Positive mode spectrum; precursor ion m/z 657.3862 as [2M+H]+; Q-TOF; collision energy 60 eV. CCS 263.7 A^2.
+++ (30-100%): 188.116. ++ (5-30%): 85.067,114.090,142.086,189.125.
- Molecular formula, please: C18H24N4O2
- Which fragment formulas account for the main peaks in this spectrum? 188.116 C11H14N3+; 142.086 C7H12NO2+; 114.090 C6H12NO+; 85.067 C5H9O+
- Suggested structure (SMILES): CC(C)(C)C(=O)NCC(=O)Nc1cc(CCc2ccccc2)n[nH]1
